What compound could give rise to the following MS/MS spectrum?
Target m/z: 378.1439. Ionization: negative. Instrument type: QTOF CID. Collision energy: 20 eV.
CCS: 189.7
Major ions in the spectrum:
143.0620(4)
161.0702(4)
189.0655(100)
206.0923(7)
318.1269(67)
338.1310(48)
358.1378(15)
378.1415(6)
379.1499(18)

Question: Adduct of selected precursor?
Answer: [M-H]-
Question: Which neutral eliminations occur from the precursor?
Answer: FH (hydrogen fluoride) to 358.1378
Question: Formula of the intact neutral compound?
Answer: C19H20F3N3O2
Question: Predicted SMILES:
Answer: CNC(=O)c1ccc(CNC(=O)NC(C)c2ccc(C(F)(F)F)cc2)cc1
